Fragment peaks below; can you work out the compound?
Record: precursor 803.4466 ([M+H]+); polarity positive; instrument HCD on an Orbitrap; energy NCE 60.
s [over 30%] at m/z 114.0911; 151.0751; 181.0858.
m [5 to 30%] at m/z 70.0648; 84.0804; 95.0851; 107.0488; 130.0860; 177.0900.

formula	C46H62N2O10
smiles	COc1ccc(CCC(OC(=O)C2CCCCN2C(=O)C(c2cc(OC)c(OC)c(OC)c2)C2CCCCC2)c2cccc(OCCN3CCOCC3)c2)cc1OC
name	SAFit2
